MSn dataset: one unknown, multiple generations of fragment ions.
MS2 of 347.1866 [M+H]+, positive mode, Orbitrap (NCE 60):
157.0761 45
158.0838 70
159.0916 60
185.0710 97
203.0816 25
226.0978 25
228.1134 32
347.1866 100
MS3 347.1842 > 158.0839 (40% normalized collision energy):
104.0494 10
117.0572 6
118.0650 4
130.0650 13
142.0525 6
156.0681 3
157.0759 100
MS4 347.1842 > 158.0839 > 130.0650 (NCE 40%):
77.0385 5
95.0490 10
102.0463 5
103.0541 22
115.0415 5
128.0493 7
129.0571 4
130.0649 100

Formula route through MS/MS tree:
C21H23N4O+ -(C11H13N2O)-> C10H10N2+ -(CH2N)-> C9H8N+
MolecularFormula: C21H22N4O. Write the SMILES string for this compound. Cn1cc(-c2ccncc2)cc1C(=O)N1CCN(c2ccccc2)CC1.
